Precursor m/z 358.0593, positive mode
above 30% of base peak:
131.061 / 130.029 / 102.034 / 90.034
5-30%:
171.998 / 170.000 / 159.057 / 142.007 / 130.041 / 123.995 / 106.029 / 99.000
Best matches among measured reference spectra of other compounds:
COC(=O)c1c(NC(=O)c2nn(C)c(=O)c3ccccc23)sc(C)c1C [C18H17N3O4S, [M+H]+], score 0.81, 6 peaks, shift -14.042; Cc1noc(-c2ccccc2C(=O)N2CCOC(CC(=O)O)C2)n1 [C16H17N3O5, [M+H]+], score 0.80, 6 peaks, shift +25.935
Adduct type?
[M+H]+
Possible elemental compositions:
C17H12ClN3O4 (+1.1 ppm), C8H18Cl2FN3O7 (+4.0 ppm), C16H7N9S (-7.0 ppm), C13H18Cl2FNO5 (-7.2 ppm), C13H13F5NO3P (-9.2 ppm); 130 CHNOPSFCl formulas within 10 ppm
What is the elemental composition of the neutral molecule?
C17H12ClN3O4
Compound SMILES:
Cn1nc(C(=O)Nc2cc(C(=O)O)ccc2Cl)c2ccccc2c1=O
Instrument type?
Bruker timsTOF Pro 2
Which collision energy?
60 eV
Collision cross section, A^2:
185.0
